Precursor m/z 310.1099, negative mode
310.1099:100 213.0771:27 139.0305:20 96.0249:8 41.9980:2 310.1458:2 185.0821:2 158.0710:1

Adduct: [M-H]-
Give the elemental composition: C16H14FN5O
Give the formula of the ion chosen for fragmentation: C16H13FN5O-
Which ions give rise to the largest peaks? 213.0771 C11H9N4O-, 139.0305 C9H3N2-, 96.0249 C5H3FN-
Any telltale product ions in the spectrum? 41.9980 = cyanate
Assigned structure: Cn1cc(-c2ncccc2CNC(=O)c2cncc(F)c2)cn1
MS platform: Orbitrap ID-X
Energy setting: NCE 20
